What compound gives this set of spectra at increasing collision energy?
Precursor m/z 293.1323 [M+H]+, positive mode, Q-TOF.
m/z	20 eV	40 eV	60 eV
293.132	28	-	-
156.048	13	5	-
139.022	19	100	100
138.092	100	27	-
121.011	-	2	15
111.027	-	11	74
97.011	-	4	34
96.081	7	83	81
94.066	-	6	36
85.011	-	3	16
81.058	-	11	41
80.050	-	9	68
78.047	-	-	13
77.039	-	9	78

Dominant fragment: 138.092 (C8H12NO+) at low energy, 139.022 (C7H7OS+) at high energy.
1. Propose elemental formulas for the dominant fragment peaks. 156.048 C7H10NOS+; 139.022 C7H7OS+; 138.092 C8H12NO+; 121.011 C7H5S+; 111.027 C6H7S+; 97.011 C5H5S+; 96.081 C6H10N+; 94.066 C6H8N+
2. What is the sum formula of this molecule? C15H20N2O2S
3. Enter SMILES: CCc1ccsc1C(=O)NC(C)(C)c1c(C)noc1C
4. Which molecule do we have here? N-[2-(3,5-dimethyl-1,2-oxazol-4-yl)propan-2-yl]-3-ethylthiophene-2-carboxamide
